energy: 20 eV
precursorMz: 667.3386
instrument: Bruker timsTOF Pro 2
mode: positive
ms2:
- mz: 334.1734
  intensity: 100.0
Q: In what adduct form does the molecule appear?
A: [2M+H]+
Q: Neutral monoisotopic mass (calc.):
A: 333.1653
Q: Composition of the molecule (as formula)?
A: C18H21F2N3O
